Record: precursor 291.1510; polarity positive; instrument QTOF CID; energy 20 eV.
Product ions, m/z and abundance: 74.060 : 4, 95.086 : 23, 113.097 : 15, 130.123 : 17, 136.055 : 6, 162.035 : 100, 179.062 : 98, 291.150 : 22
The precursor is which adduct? [M+H]+. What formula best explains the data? C16H19FN2O2. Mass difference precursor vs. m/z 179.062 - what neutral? C7H12O. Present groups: amide; benzene ring; indole; aryl fluoride. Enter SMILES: CC1(C)CC(NC(=O)c2c[nH]c3cc(F)ccc23)CCO1.
